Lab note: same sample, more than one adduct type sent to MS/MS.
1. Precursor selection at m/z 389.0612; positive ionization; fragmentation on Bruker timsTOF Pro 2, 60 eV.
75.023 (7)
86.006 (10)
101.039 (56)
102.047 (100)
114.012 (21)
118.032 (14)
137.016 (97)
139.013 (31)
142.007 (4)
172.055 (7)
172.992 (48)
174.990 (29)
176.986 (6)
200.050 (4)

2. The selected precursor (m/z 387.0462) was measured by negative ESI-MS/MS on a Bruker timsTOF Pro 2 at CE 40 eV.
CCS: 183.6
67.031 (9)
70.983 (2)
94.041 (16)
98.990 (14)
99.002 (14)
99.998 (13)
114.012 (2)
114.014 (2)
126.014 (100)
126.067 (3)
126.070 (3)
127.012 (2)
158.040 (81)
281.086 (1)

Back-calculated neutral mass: 388.0539 from 389.0612 as [M+H]+; 388.0535 from 387.0462 as [M-H]-.
Q: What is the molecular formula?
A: C15H18Cl2N4O2S
Q: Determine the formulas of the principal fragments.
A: from the [M+H]+ precursor, 172.992 C8H7Cl2+; 137.016 C8H6Cl+; 114.012 C3H4N3S+; 102.047 C8H6+; 101.039 C8H5+
Q: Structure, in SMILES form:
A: COCCn1cnnc1SCC(=O)NC(C)c1ccc(Cl)cc1Cl
